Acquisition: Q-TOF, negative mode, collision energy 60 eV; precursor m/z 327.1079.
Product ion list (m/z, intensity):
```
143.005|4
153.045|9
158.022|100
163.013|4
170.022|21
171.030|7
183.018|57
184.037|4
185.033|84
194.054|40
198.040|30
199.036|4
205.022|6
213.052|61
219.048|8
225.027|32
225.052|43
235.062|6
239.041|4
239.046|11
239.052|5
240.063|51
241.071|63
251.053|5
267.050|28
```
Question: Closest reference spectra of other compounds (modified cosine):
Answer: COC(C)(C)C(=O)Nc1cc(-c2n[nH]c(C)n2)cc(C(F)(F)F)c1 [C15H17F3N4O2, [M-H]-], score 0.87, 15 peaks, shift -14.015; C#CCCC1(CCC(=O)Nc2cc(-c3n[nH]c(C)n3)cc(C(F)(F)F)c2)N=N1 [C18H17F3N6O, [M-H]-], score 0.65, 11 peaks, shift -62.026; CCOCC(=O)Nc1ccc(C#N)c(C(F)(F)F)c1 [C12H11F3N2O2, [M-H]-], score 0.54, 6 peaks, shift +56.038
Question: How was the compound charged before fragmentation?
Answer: [M-H]-
Question: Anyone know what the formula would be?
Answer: C14H15F3N4O2
Question: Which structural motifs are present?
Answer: amide; methoxy; benzene ring; trifluoromethyl
Question: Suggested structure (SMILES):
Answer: COC(C)C(=O)Nc1cc(-c2n[nH]c(C)n2)cc(C(F)(F)F)c1
